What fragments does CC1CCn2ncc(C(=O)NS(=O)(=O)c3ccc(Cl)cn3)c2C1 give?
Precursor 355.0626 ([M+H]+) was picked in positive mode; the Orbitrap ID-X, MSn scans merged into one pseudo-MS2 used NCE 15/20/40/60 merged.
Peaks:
S (30-100%): 121.0395	163.0866. M (5-30%): 68.0130	94.0287. W (0-5%): 65.0385	66.0337	93.0447.
